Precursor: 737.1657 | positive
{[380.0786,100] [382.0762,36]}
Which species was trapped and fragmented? [2M+Na]+. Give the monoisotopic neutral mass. 357.0880. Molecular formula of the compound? C18H16ClN3O3. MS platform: Bruker timsTOF Pro 2. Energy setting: 20 eV. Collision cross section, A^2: 256.6.
